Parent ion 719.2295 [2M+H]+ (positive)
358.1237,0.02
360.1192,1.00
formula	C15H19F2N3O3S
instrument	Bruker timsTOF Pro 2
collision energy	20 eV
ccs	250.2
